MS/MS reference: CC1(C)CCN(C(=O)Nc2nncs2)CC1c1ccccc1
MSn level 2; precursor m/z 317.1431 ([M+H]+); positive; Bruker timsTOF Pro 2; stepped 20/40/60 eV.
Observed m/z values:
(216.139, 100%)
(91.055, 53%)
(317.143, 37%)
(190.159, 13%)
(105.070, 9%)
(127.992, 9%)
(98.097, 6%)
(198.128, 6%)
(117.071, 5%)
(145.102, 3%)
(131.086, 3%)
(146.061, 3%)
Collision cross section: 169.4
